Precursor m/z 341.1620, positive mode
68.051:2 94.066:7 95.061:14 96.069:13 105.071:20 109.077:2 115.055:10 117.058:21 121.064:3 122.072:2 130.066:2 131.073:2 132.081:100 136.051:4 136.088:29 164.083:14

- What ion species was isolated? [M+H]+
- Formula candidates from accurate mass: C18H20N4O3 (+3.5 ppm), C14H25FO8 (+4.0 ppm), C13H29ClN4S2 (+7.4 ppm); 49 CHNOPSFCl formulas within 10 ppm
- Formula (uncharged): C18H20N4O3
- What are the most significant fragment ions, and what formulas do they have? 164.083 C8H10N3O+; 136.088 C7H10N3+; 132.081 C9H10N+; 117.058 C8H7N+; 105.071 C8H9+
- Compound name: 2-[2-(3-cyclopropyl-1-methyl-1H-1,2,4-triazol-5-yl)acetyl]-1,2,3,4-tetrahydroisoquinoline-1-carboxylic acid
- Enter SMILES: Cn1nc(C2CC2)nc1CC(=O)N1CCc2ccccc2C1C(=O)O
- MS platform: Bruker timsTOF Pro 2
- CE: 60 eV
- Collision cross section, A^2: 182.8
